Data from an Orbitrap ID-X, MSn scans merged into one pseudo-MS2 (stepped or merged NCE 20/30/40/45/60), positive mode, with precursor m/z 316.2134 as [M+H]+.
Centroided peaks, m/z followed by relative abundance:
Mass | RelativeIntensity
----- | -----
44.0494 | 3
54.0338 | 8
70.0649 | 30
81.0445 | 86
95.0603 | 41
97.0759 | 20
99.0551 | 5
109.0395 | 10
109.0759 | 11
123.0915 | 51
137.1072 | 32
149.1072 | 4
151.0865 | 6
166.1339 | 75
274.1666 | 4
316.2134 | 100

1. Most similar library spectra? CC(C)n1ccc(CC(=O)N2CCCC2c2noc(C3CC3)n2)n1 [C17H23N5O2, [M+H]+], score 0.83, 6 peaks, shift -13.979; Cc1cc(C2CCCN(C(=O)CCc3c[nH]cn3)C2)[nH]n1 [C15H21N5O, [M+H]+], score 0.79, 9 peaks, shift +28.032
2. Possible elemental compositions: C17H25N5O (+0.7 ppm), C17H33NS2 (+2.2 ppm), C14H26FN5O2 (-2.9 ppm), C15H30N3O2P (-4.6 ppm), C12H25F4N5 (+4.8 ppm); 7 CHNOPSFCl formulas within 5 ppm
3. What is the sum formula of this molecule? C17H25N5O
4. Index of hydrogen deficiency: 8
5. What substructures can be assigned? amide, piperidine, pyrazole
6. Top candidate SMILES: CC(C)n1ccc(CC(=O)N2CCCC(c3ccnn3C)C2)n1
